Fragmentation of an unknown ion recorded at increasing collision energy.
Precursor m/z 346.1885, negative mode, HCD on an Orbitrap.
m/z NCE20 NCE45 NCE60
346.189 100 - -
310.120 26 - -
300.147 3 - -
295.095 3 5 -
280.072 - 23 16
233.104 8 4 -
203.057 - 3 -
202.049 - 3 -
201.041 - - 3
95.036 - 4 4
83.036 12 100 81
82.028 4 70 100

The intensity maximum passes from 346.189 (C17H24N5O3-) at low energy to 82.028 (C2H2N4-) at high energy.
1. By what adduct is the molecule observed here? [M-H]-
2. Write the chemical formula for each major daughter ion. 83.036 C2H3N4-, 82.028 C2H2N4-
3. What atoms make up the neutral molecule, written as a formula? C17H25N5O3
4. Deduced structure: c1(CNc2ncn[nH]2)ccc(OCC(=O)NC(C)(C)C)c(OCC)c1
